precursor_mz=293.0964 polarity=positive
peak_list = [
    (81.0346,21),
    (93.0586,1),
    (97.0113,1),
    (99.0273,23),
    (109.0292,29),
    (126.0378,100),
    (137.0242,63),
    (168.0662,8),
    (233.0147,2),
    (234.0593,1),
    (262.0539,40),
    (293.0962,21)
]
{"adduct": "[M+H]+", "formula": "C14H16N2O3S", "smiles": "CCc1cnc(CN(C)C(=O)c2cc(O)cc(O)c2)s1", "instrument": "Bruker timsTOF Pro 2", "collision_energy": "stepped 20/40/60 eV", "ccs": "171.5"}
